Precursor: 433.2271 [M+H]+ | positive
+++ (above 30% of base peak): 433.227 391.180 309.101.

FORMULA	C22H32N4O3S
GROUPS	amide, sulfonamide, benzene ring, pyrazole
SMILES	CCN(C1CCCCC1)S(=O)(=O)c1ccc(C(=O)Nc2cc(C)nn2C(C)C)cc1
INSTRUMENT	Orbitrap ID-X
COLLISION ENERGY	NCE 20
